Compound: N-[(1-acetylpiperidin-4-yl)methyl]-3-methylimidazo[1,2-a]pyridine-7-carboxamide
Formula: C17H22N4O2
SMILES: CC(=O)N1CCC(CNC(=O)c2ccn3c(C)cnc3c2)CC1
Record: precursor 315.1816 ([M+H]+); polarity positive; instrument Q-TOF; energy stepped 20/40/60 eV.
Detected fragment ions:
peak 104.050 / 12 C7H6N+
peak 131.061 / 32 C8H7N2+
peak 159.057 / 96 C9H7N2O+
peak 315.184 / 100 C17H23N4O2+
